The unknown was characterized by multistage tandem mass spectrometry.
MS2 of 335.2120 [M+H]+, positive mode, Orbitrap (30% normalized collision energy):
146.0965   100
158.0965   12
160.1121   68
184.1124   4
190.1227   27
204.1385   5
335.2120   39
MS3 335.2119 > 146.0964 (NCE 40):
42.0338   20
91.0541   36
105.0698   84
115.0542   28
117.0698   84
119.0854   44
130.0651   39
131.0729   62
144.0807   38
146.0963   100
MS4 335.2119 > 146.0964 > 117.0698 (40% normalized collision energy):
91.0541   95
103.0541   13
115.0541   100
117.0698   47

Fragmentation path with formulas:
C22H27N2O+ -(C12H15NO)-> C10H12N+ -(CH3N)-> C9H9+
Q: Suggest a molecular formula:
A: C22H26N2O
Q: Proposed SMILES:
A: Cc1c(C)n(CC(O)CN2CCc3ccccc3C2)c2ccccc12
